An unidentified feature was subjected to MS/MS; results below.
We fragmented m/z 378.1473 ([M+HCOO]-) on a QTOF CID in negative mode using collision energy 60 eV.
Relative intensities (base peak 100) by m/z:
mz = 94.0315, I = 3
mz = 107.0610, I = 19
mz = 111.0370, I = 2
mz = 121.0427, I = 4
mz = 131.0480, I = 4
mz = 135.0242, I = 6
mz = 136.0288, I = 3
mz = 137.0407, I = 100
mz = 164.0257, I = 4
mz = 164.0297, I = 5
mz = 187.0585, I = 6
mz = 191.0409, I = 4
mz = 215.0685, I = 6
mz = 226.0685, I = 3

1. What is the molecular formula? C17H20FN3O3
2. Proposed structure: COc1ccc(CCC(=O)NC2CC(O)C2n2cccn2)cc1F
